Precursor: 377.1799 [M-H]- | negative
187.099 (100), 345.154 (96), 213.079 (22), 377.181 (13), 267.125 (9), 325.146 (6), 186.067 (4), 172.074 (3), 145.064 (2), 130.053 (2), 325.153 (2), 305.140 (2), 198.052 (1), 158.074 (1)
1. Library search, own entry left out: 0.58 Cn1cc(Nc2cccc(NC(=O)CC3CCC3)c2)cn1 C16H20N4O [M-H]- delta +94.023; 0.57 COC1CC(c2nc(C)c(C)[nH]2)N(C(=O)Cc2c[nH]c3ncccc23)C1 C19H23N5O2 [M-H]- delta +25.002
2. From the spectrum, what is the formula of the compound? C19H24F2N4O2
3. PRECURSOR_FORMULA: C19H23F2N4O2-
4. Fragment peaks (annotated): 345.154 C18H19F2N4O-, 267.125 C15H15N4O-, 187.099 C10H11N4-
5. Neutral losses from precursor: CH4O (methanol) to 345.154
6. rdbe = 9
7. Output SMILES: COC1(C(=O)Nc2cccc(Nc3cnn(C)c3)c2)CCC(C(F)F)CC1
8. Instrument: Bruker timsTOF Pro 2
9. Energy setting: 40 eV
10. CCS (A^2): 192.3
